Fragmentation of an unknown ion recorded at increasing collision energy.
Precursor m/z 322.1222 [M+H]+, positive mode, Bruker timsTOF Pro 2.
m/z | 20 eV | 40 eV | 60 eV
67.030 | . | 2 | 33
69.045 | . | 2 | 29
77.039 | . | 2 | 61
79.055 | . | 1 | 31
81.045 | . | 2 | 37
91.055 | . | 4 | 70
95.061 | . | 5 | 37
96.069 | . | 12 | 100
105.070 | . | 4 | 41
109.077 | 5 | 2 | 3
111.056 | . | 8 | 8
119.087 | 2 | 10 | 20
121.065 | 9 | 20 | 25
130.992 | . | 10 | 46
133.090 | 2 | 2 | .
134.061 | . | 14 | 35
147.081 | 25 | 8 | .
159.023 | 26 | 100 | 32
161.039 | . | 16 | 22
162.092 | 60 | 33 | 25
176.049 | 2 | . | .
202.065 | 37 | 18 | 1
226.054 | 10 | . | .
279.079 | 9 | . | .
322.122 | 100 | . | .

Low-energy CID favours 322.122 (C15H20N3O3S+), whereas high-energy CID favours 96.069 (C5H8N2+).
Interpreted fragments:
162.092 C10H12NO+, 147.081 C10H11O+, 134.061 C8H8NO+, 130.992 C3H3N2O2S+, 121.065 C8H9O+, 119.087 C9H11+, 105.070 C8H9+, 96.069 C5H8N2+
Which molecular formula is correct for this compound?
C15H19N3O3S
Suggested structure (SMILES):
CCn1cc(S(=O)(=O)N2CCOc3ccc(C)cc3C2)cn1
